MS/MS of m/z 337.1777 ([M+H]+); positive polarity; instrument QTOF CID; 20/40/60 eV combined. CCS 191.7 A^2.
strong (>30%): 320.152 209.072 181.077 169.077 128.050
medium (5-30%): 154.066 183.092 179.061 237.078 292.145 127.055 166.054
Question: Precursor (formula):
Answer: C18H21N6O+
Question: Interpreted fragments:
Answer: 320.152 C18H18N5O+, 237.078 C13H9N4O+, 128.050 C9H6N+
Question: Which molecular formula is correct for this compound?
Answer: C18H20N6O
Question: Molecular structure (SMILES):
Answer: Cc1c(C(=O)NCC(N)C2CC2)nnn1-c1cccc2ncccc12
